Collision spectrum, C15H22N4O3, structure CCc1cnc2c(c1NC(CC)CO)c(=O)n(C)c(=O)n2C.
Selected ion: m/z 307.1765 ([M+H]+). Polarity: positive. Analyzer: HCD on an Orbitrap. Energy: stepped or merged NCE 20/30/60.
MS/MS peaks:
Ion m/z    rel_int    annotation
================================
72.081     8          C4H10N+
151.087    15
152.071    4
178.098    44         C9H12N3O+
179.082    11
220.096    5
235.119    31         C11H15N4O2+
236.103    100
307.177    81         C15H23N4O3+
